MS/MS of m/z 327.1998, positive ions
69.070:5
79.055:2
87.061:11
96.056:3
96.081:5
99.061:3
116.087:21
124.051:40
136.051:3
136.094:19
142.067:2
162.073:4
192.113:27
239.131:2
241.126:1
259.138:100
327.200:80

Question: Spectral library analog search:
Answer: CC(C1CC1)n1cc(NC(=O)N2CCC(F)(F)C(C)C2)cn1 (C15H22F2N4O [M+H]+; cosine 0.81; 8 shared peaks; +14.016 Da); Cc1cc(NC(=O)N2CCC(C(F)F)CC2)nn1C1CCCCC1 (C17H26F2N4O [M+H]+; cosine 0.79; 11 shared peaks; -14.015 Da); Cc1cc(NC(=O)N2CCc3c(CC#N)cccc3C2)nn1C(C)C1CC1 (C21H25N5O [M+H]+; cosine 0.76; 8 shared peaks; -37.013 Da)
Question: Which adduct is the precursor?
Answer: [M+H]+
Question: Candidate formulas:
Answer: C18H28ClFN2 (+0.1 ppm), C15H31FO4S (-0.6 ppm), C11H22N10O2 (-0.6 ppm), C16H24F2N4O (+2.2 ppm), C15H28F2O5 (+6.3 ppm); 25 CHNOPSFCl formulas within 10 ppm
Question: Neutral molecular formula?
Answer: C16H24F2N4O
Question: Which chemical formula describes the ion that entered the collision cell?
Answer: C16H25F2N4O+
Question: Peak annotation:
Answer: 259.138 C11H17F2N4O+, 192.113 C10H14N3O+, 136.094 C6H12F2N+, 124.051 C5H6N3O+, 116.087 C6H11FN+
Question: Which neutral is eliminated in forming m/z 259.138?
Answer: C5H8
Question: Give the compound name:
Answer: N-[1-(1-cyclopropylethyl)-5-methyl-1H-pyrazol-3-yl]-4,4-difluoroazepane-1-carboxamide
Question: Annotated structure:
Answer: Cc1cc(NC(=O)N2CCCC(F)(F)CC2)nn1C(C)C1CC1
Question: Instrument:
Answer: Bruker timsTOF Pro 2
Question: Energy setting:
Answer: stepped 20/40/60 eV
Question: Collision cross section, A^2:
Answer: 179.9
